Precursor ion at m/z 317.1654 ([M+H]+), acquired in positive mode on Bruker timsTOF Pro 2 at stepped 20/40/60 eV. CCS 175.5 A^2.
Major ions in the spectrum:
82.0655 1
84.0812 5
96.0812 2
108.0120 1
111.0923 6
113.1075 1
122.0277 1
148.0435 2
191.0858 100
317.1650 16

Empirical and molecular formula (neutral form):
C13H24N4O3S
Can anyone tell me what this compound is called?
N-{1-[(5-tert-butyl-1,2,4-oxadiazol-3-yl)methyl]piperidin-3-yl}methanesulfonamide
In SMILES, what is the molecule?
CC(C)(C)c1nc(CN2CCCC(NS(C)(=O)=O)C2)no1
